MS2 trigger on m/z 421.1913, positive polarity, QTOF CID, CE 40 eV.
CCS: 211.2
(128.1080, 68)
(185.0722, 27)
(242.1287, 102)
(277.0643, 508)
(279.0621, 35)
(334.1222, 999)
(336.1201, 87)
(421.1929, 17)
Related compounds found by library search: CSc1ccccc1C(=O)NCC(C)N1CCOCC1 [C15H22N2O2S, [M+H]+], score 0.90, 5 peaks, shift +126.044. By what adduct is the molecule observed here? [M+H]+. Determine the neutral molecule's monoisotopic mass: 420.1831. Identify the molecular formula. C20H28N4O4S. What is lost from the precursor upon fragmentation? C4H9NO (morpholine) to 334.1222. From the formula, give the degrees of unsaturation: 9. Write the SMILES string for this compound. O=S1(=O)CCC(n2c(C)nc3cc(C(=O)NC(C)CN4CCOCC4)ccc32)C1.
